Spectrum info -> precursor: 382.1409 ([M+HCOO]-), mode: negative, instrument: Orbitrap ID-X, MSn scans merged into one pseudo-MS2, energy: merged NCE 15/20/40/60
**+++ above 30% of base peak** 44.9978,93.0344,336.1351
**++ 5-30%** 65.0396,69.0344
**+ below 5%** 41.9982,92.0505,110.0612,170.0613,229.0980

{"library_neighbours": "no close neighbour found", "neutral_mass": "337.1426", "formula": "C19H19N3O3", "fragments": "336.1351 C19H18N3O3-; 93.0344 C6H5O-; 65.0396 C5H5-", "name": "2-(3,5-DIMETHYL-1,2-OXAZOL-4-YL)-N-[(2-PHENOXYPYRIDIN-3-YL)METHYL]ACETAMIDE", "smiles": "C(=O)(Cc1c(C)noc1C)NCc1cccnc1Oc1ccccc1"}
